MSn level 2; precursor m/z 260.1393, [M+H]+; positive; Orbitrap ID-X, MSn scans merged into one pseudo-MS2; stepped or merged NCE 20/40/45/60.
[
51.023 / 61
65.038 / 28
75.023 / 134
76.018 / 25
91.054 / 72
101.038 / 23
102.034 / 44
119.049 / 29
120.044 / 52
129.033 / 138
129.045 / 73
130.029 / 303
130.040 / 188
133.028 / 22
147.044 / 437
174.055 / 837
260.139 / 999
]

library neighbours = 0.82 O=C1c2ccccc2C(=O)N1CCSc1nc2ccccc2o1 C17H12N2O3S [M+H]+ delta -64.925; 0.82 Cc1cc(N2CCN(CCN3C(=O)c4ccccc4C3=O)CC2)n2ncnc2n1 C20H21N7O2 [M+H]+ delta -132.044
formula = C14H17N3O2
fragments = 174.055 C10H8NO2+, 130.029 C8H4NO+, 129.045 C8H5N2+, 129.033 C9H5O+, 120.044 C7H6NO+, 91.054 C7H7+, 75.023 C6H3+, 51.023 C4H3+
smiles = O=C1c2ccccc2C(=O)N1CCN1CCNCC1
